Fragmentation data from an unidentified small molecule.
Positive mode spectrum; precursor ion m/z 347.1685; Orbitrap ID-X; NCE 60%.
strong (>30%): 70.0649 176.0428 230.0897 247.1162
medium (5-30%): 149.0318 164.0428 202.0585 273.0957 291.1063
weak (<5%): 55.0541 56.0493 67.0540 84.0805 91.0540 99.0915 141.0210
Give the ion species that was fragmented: [M+H]+. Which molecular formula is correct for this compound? C15H21F3N4O2. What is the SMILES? CC(C)(C)OC(=O)NC1CCN(c2cc(C(F)(F)F)ncn2)CC1.
